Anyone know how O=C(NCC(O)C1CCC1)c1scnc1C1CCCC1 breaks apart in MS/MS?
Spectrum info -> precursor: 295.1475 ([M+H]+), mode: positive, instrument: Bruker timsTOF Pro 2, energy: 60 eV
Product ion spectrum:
70.995 22
77.039 34 C6H5+
79.054 19 C6H7+
81.070 11 C6H9+
85.011 14
86.006 13 C3H4NS+
91.054 80
97.010 21
98.006 100 C4H4NS+
112.022 74 C5H6NS+
118.066 20
119.050 12
124.022 12 C6H6NS+
125.042 16
126.038 11 C6H8NS+
135.027 18 C8H7S+
136.023 15 C7H6NS+
152.054 15 C8H10NS+
154.070 79 C8H12NS+
162.038 25 C9H8NS+
Collision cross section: 175.1
